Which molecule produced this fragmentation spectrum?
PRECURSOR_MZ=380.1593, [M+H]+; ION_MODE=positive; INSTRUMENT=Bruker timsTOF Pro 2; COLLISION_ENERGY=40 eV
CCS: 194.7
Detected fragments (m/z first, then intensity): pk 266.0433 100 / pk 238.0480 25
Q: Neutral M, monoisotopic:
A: 379.1508
Q: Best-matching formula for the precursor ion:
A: C19H21F3N3O2+
Q: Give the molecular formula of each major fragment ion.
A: 266.0433 C13H7F3NO2+; 238.0480 C12H7F3NO+
Q: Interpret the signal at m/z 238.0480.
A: C12H7F3NO+
Q: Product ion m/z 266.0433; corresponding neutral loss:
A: C6H14N2
Q: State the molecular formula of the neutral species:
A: C19H20F3N3O2
Q: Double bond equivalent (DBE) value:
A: 10
Q: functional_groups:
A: amide, primary amine, benzene ring, pyridine, piperidine, trifluoromethyl
Q: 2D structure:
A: CC1CC(N)CCN1C(=O)c1ccc(Oc2ccc(C(F)(F)F)cn2)cc1
Q: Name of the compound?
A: 2-methyl-1-(4-{[5-(trifluoromethyl)pyridin-2-yl]oxy}benzoyl)piperidin-4-amine
